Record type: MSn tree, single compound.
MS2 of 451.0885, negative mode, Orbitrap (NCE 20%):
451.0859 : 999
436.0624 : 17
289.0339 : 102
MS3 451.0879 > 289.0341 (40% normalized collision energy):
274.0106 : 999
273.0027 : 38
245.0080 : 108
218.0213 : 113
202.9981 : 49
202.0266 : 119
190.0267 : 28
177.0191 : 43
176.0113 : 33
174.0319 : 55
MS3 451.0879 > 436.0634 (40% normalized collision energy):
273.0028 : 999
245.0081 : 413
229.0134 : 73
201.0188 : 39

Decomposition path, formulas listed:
C20H19O12- -(C6H10O5)-> C14H9O7-
C20H19O12- -(CH3)-> C19H16O12-
1. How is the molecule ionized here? [M-H]-
2. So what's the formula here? C20H20O12
3. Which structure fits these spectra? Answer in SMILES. COc1c(OC2OC(CO)C(O)C(O)C2O)cc(O)c2c(=O)c3c(O)ccc(O)c3oc12
